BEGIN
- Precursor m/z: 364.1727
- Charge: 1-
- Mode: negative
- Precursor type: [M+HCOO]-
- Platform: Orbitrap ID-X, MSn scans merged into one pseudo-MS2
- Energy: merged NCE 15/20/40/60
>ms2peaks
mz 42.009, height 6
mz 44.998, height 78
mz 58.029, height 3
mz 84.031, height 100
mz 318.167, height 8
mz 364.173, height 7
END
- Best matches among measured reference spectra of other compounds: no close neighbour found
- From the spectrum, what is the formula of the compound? C14H21N7O2
- Structure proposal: c1(N)nnnn1NCc1ccc(OCC(=O)NC(C)(C)C)cc1
